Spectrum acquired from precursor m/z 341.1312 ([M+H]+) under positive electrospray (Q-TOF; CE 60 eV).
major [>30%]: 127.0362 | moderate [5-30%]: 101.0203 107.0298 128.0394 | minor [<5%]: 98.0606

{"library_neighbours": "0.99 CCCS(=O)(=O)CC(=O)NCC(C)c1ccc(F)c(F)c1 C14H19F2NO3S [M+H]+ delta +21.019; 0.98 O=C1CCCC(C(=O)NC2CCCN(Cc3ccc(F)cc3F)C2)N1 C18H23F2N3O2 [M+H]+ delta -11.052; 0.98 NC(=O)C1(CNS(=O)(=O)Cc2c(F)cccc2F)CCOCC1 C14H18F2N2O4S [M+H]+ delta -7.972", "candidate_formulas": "C11H24N4O4S2 (+0.1 ppm), C16H18F2N2O4 (+1.4 ppm), C13H22ClF5O2 (+3.2 ppm), C19H17FN2O3 (+4.7 ppm), C14H17F5N2O2 (+8.5 ppm); 70 CHNOPSFCl formulas within 10 ppm", "formula": "C16H18F2N2O4", "precursor_ion": "C16H19F2N2O4+", "groups": "carboxylic acid; amide; lactam; benzene ring; aryl fluoride", "smiles": "CN1CC(C(=O)N(CCC(=O)O)Cc2ccc(F)c(F)c2)CC1=O"}
